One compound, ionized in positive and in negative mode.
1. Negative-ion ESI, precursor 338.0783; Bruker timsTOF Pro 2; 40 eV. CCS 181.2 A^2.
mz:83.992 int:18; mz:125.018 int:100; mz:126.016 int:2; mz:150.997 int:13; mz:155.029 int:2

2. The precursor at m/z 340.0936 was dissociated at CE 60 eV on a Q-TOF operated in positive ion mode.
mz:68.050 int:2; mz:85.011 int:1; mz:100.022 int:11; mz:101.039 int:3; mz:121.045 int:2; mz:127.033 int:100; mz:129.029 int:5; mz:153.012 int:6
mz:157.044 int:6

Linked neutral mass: 339.0856 from 338.0783 as [M-H]-, 339.0863 from 340.0936 as [M+H]+
{"formula": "C15H15F2N3O2S", "fragments": "from the [M+H]+ precursor, 157.044 C6H9N2OS+; 127.033 C5H7N2S+; 100.022 C4H6NS+", "smiles": "O=C(NCCc1cc(F)ccc1F)Nc1nc2c(s1)COCC2"}
